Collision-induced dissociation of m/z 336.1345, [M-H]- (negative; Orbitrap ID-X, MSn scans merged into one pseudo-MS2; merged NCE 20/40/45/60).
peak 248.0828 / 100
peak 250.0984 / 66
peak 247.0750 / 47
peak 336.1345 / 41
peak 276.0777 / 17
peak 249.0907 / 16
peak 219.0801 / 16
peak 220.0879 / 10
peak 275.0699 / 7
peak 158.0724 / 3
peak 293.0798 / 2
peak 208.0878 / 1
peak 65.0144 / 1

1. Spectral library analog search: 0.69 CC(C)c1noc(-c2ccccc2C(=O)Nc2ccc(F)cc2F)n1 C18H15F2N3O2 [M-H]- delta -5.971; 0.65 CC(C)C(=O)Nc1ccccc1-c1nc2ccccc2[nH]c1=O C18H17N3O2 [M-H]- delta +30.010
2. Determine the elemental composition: C19H19N3O3
3. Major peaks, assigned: 276.0777 C16H10N3O2-; 250.0984 C15H12N3O-; 248.0828 C15H10N3O-; 220.0879 C14H10N3-; 219.0801 C14H9N3-
4. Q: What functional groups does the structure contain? ester; phenol; aniline nitrogen; benzene ring; pyridine
5. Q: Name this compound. PROPAN-2-YL 4-[(4-HYDROXYPHENYL)AMINO]-7-METHYL-1,8-NAPHTHYRIDINE-3-CARBOXYLATE
6. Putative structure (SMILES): Cc1ccc2c(Nc3ccc(O)cc3)c(C(=O)OC(C)C)cnc2n1
